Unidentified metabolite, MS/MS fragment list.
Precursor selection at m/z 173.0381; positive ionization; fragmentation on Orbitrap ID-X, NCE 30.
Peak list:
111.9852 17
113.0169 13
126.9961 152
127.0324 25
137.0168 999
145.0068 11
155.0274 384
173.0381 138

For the [M+H]+ case the neutral comes to 173.0381 - 1.0073 = 172.0308 Da.
The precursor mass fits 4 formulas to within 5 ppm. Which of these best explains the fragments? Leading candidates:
C4H2F2N6 -0.4 ppm, 0%
C6H8N2O2S +1.0 ppm, 100%
C5H10ClFO3 +3.3 ppm, 11%
Note: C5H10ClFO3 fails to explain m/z 111.9852, but C6H8N2O2S accounts for it as C4H2NOS+.
With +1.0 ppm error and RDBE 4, C6H8N2O2S fits the fragments better than the alternatives.
Annotated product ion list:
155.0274 C6H7N2OS+, loss of water (H2O)
137.0168 C6H5N2S+, loss of two waters (H4O2)
126.9961 C4H3N2OS+, loss of C2H6O
Solution: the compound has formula C6H8N2O2S and SMILES CCNc1scnc1C(=O)O.
